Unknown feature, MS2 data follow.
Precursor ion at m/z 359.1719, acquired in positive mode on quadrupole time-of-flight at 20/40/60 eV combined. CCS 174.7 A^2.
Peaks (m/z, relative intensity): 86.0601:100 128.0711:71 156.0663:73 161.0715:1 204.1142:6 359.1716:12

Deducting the [M+H]+ adduct from the precursor gives 359.1719 - 1.0073 = 358.1646 Da.
With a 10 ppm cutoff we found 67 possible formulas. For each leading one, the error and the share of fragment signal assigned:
C11H22N10O2S -0.5 ppm, 100%
C18H22N4O4 +1.4 ppm, 100%
C15H23FN4O5 -1.7 ppm, 100%
C16H27N2O5P -3.2 ppm, 100%
C17H27ClN2O4 -3.7 ppm, 100%
Rather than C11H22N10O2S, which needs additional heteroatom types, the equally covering C18H22N4O4 is selected (+1.4 ppm, RDBE 10).
MS2 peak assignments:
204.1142 C11H14N3O+, loss of C7H9NO3
156.0663 C7H10NO3+, loss of C11H13N3O
128.0711 C6H10NO2+, loss of C12H13N3O2
86.0601 C4H8NO+, loss of C14H15N3O3
Bond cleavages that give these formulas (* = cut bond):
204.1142 *N1CCN(c2nc3ccccc3o2)CC1
156.0663 *C(=O)C1COCCN1C(C)=O
128.0711 *C1COCCN1C(C)=O
Our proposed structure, C1CN(C(C)=O)C(C(=O)N2CCN(c3nc4ccccc4o3)CC2)CO1, matches the formula C18H22N4O4.
